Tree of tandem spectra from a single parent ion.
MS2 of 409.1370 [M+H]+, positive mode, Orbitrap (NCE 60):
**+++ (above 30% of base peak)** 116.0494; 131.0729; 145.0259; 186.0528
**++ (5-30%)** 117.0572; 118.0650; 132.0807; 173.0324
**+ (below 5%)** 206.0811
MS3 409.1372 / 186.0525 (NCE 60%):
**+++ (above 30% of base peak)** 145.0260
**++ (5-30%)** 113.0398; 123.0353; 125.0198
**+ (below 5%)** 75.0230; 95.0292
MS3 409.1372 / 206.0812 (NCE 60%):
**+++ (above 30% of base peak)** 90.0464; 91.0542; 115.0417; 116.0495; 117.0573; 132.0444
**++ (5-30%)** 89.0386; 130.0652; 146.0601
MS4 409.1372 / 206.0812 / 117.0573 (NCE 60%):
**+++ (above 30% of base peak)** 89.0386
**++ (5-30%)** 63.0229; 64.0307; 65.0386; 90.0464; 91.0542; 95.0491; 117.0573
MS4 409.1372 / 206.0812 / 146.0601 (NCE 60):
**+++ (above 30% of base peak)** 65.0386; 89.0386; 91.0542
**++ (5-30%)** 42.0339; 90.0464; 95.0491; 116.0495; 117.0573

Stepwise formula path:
C20H20F3N2O4+, minus C11H13NO4 gives C9H7F3N+
C20H20F3N2O4+, minus C9H8F3NO gives C11H12NO3+, minus C3H5O3 gives C8H7N+
C20H20F3N2O4+, minus C9H8F3NO gives C11H12NO3+, minus C2H4O2 gives C9H8NO+
{"formula": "C20H19F3N2O4", "class": "Trifluoromethylbenzenes", "smiles": "CON=C(C(=O)OC)c1ccccc1CON=C(C)c1cccc(C(F)(F)F)c1", "name": "Trifloxystrobin"}
